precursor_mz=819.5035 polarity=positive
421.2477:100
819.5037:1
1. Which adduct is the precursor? [2M+Na]+
2. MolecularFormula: C24H34N2O3
3. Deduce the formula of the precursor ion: C48H68N4NaO6+
4. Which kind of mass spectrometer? Bruker timsTOF Pro 2
5. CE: 20/40/60 eV combined
6. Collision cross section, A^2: 288.3
